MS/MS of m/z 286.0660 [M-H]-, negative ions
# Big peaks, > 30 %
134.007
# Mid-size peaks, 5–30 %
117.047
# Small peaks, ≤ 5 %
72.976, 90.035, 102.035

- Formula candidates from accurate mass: C22H9N (-0.8 ppm), C10H16ClF2NO4 (-1.1 ppm), C14H13N3O2S (+1.5 ppm), C15H14NO3P (+7.5 ppm); 41 CHNOPSFCl formulas within 10 ppm
- Formula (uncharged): C14H13N3O2S
- Assigned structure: Cc1cc(NC(=O)C(C)Sc2ccc(C#N)cc2)on1
- Instrument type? Bruker timsTOF Pro 2
- Which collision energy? 60 eV
- Collision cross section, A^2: 168.6
